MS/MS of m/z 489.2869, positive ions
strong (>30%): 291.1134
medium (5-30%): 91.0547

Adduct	[M+H]+
Candidate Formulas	C29H36N4O3 (+1.8 ppm), C23H44ClF3N2OS (-3.8 ppm), C24H42F2N4S2 (-4.7 ppm), C22H45FO8S (-4.7 ppm), C29H39ClF2N2 (+5.4 ppm); 151 CHNOPSFCl formulas within 10 ppm
Formula	C29H36N4O3
Smiles	COc1ccc(-c2nn(Cc3ccccc3)cc2C(=O)N2CCC(CCN3CCOCC3)CC2)cc1
Name	4-(2-{1-[1-benzyl-3-(4-methoxyphenyl)-1H-pyrazole-4-carbonyl]piperidin-4-yl}ethyl)morpholine
Instrument	Bruker timsTOF Pro 2
Collision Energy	40 eV
Ccs	219.4
